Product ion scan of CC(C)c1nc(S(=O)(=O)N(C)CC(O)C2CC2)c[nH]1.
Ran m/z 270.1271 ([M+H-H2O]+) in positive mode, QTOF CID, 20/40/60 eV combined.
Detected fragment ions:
70.067  9 / 80.050  6 / 81.059  5 / 82.065  11 / 94.065  6 / 96.081  100 / 97.089  46 / 159.058  9
Collision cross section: 166.9
